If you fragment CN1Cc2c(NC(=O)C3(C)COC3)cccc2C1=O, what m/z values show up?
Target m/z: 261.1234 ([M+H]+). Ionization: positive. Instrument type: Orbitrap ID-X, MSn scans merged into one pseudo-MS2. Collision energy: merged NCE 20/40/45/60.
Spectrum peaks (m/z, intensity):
strong (>30%): 231.113 [C13H15N2O2+] 261.124 [C14H17N2O3+]
medium (5-30%): 41.039 [C3H5+] 69.033 [C4H5O+] 104.049 [C7H6N+] 162.079 [C9H10N2O+] 164.071 172.076 [C11H10NO+] 189.066 [C10H9N2O2+] 200.071 [C12H10NO2+]
weak (<5%): 146.096 [C10H12N+] 188.071 [C11H10NO2+]
